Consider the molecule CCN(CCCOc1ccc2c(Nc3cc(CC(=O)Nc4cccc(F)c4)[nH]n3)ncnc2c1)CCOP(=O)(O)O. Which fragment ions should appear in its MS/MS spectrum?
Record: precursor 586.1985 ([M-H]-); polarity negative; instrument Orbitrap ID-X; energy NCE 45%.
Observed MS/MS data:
506.232 7
377.116 12
369.203 6
266.067 6
240.088 19
239.080 2
78.959 100
62.964 2
